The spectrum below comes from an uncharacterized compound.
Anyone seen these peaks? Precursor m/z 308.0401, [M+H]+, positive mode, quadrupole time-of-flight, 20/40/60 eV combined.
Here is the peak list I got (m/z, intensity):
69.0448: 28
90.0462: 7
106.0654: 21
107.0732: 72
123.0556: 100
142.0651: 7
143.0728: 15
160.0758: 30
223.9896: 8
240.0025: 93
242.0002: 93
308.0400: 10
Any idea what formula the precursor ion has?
C13H15BrN3O+
Write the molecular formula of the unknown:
C13H14BrN3O
Double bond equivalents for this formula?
8
Chemical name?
N-(4-bromo-2-methylphenyl)-3-(1H-pyrazol-1-yl)propanamide
Predicted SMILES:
n1cccn1CCC(=O)Nc1ccc(Br)cc1C
